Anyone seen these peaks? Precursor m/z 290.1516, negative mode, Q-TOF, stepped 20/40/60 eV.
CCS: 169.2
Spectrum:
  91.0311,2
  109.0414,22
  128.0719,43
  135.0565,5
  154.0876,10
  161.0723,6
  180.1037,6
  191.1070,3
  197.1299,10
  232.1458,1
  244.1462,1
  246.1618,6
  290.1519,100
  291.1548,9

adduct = [M-H]-
neutral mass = 291.1583
precursor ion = C15H20N3O3-
fragments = 197.1299 C10H17N2O2-; 128.0719 C6H10NO2-; 109.0414 C5H5N2O-
formula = C15H21N3O3
rdbe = 7
groups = carboxylic acid, amide, tertiary amine
smiles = O=C(O)CN(CC1CC1)C1CC(NC(=O)c2ccc[nH]2)C1
